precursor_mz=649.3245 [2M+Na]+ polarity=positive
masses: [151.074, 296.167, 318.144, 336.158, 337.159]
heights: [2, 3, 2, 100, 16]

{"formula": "C19H23NO3", "smiles": "Cc1oc(C(C)C)cc1C(=O)N1CCc2ccccc2C1CO", "instrument": "Bruker timsTOF Pro 2", "collision_energy": "60 eV", "ccs": "263.2"}
